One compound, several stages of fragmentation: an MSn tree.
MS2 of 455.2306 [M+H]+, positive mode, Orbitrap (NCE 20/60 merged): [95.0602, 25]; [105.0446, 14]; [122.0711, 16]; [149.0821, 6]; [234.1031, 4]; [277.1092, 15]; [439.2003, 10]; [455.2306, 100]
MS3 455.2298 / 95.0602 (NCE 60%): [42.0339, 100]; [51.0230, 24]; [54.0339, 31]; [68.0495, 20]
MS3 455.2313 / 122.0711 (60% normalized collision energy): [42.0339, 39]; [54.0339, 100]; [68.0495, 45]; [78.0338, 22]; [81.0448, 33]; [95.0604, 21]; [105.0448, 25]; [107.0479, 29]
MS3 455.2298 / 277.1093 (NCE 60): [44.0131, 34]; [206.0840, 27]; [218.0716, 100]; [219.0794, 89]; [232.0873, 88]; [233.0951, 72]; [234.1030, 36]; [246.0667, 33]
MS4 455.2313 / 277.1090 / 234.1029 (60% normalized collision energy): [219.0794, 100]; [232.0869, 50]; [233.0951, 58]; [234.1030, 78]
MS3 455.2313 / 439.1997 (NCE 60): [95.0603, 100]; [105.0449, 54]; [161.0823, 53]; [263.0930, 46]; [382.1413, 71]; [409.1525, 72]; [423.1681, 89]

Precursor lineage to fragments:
C25H27N8O+, minus C9H14N4 gives C16H13N4O+, minus CHNO gives C15H12N3+
C25H27N8O+, minus CH4 gives C24H23N8O+
1. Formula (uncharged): C25H26N8O
2. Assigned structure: c1c(-c2cnn(C)c2)ncn1-c1ccnc2c1c(C(C)C)nn2-c1ccc(C(N)=O)cc1CC
